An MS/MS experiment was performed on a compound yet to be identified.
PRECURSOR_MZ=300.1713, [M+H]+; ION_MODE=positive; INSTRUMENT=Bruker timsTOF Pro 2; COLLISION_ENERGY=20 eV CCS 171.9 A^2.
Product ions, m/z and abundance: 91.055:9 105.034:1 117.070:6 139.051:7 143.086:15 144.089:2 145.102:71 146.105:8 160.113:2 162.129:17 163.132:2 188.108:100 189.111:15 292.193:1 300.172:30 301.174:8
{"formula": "C17H21N3O2", "smiles": "c1ccc(CC2CCN(C(=O)NCc3cc(C)on3)C2)cc1", "name": "3-benzyl-N-[(5-methyl-1,2-oxazol-3-yl)methyl]pyrrolidine-1-carboxamide"}
